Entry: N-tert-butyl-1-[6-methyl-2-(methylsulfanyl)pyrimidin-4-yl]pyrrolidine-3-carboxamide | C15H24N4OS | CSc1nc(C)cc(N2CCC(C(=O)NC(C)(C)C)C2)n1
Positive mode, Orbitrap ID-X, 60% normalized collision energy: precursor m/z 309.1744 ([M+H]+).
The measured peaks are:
- Intense, 30-100%: 146.071 236.085
- Moderate, 5-30%: 57.070 97.076 109.039 110.060 119.085 132.055 139.032 160.087 173.107 188.082 208.090 218.075 253.112
